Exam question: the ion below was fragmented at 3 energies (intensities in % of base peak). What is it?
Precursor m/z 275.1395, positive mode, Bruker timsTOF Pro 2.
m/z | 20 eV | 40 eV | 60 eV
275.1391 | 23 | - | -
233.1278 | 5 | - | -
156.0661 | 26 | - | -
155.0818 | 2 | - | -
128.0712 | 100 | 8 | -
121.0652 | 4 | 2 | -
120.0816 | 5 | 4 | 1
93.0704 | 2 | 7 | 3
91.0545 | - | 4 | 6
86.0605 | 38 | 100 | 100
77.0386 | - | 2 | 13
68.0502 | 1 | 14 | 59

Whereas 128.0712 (C6H10NO2+) is the most intense fragment under gentle conditions, 86.0605 (C4H8NO+) prevails under harsh ones.
1. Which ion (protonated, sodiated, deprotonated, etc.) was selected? [M+H-CH3OH]+
2. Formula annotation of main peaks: 156.0661 C7H10NO3+; 128.0712 C6H10NO2+; 86.0605 C4H8NO+; 77.0386 C6H5+; 68.0502 C4H6N+
3. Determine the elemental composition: C16H22N2O4
4. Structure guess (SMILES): COCc1ccccc1CNC(=O)C1CC(O)CN1C(C)=O
